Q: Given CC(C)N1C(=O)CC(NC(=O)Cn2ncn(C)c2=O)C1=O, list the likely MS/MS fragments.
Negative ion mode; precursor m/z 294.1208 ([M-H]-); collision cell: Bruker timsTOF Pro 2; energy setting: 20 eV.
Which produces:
strong (>30%): 294.1215 155.0576 237.0756 195.0777 98.0366 98.0127
medium (5-30%): 210.0885 153.0671
